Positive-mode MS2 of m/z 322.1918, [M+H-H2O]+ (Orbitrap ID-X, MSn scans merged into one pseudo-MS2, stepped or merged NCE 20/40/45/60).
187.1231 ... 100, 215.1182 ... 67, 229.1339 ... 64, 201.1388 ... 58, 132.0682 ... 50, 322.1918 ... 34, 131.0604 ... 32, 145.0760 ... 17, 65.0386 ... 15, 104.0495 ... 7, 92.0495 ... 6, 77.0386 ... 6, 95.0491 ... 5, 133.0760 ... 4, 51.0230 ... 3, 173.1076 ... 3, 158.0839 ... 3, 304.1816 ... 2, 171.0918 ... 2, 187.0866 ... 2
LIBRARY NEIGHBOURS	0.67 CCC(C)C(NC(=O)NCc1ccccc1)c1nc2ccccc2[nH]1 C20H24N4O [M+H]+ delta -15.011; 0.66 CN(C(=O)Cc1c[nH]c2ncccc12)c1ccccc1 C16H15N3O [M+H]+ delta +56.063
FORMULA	C20H25N3O2
